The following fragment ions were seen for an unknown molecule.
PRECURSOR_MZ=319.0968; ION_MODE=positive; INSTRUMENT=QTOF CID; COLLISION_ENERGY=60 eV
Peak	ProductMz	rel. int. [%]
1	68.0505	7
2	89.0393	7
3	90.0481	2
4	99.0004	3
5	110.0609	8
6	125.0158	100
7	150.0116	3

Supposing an [M+H]+ ion, M works out to 319.0968 - 1.0073 = 318.0895 Da.
Taking C15H15ClN4O2 from the 74 candidates at 10 ppm (+3.7 ppm error, RDBE 10).
Proposed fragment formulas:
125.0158 C7H6Cl+, loss of C8H10N4O2; chlorobenzyl
110.0609 C6H8NO+, loss of C9H8ClN3O
89.0393 C7H5+, loss of C8H11ClN4O2
68.0505 C4H6N+, loss of C11H10ClN3O2
In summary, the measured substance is Cc1noc(C)c1CNc1nnc(Cc2ccccc2Cl)o1, of composition C15H15ClN4O2.
